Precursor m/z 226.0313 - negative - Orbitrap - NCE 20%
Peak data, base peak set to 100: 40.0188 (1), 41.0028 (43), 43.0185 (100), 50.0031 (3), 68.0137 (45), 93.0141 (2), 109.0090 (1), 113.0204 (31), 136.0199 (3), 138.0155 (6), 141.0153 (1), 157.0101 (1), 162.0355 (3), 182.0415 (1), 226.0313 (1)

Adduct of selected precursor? [M-H]-. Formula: C10H7F2NO3. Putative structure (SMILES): O=C(O)C1CC(c2cc(F)ccc2F)=NO1.
